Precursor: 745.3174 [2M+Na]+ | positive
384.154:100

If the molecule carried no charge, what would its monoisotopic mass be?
361.1638
Elemental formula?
C18H23N3O5
What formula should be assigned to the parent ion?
C36H46N6NaO10+
Instrument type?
Bruker timsTOF Pro 2
CE:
60 eV
Collision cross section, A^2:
252.0
